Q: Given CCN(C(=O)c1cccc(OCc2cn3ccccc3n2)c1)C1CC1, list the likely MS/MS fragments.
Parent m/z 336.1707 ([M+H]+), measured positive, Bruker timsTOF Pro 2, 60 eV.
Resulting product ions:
78.034[196] C5H4N+
105.046[747]
131.061[999] C8H7N2+
195.092[38] C13H11N2+
206.085[26] C14H10N2+
234.079[22] C15H10N2O+
